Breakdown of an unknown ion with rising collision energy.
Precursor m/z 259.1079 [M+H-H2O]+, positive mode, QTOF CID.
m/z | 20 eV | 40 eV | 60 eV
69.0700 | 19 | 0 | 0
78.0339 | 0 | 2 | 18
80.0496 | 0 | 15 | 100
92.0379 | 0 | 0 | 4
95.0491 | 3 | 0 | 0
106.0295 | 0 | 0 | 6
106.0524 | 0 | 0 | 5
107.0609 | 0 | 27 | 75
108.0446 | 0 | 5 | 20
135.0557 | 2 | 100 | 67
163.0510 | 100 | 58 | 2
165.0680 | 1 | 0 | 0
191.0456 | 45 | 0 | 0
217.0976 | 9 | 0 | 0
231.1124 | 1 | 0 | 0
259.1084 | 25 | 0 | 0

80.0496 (C5H6N+) becomes the base peak at high energy, while 163.0510 (C8H7N2O2+) holds that role at low energy.
FORMULA: C14H16N2O4
SMILES: C=CC(C)(O)CC(=O)Nc1ccc2c(c1)OCC(=O)N2
